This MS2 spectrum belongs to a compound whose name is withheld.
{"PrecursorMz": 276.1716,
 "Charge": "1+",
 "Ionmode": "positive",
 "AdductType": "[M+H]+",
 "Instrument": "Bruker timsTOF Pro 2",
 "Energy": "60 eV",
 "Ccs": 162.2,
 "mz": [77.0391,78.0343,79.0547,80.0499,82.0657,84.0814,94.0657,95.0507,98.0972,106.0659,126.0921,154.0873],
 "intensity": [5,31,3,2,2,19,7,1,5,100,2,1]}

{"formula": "C15H21N3O2", "smiles": "CN1CCCCC(C(=O)NCCc2ccccn2)C1=O"}
